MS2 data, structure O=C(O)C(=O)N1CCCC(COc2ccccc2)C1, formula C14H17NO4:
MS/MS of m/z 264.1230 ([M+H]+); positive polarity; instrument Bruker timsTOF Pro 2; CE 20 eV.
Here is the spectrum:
96.0818	13
98.0979	13
107.0502	42
124.0768	85
133.0657	18
170.0825	23
175.1127	13
218.1187	100
